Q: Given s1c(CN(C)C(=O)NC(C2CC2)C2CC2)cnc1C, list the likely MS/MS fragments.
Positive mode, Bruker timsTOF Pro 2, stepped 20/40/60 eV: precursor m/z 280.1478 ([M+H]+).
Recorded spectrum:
67.055 9 C5H7+
77.039 3 C6H5+
91.055 3 C7H7+
93.070 5 C7H9+
95.086 21 C7H11+
100.022 38 C4H6NS+
102.038 13
112.022 13 C5H6NS+
120.082 7 C8H10N+
143.064 6 C6H11N2S+
186.070 3 C7H12N3OS+
280.148 100 C14H22N3OS+
